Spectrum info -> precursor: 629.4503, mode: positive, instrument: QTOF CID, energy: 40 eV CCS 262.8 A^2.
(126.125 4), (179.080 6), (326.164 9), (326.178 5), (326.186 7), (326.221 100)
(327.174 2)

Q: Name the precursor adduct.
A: [2M+Na]+
Q: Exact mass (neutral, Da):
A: 303.2311
Q: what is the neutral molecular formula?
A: C18H29N3O
Q: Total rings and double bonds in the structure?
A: 6
Q: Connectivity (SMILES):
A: CCN1CCC(N(C)C(=O)CC(N)c2ccccc2)C(C)C1
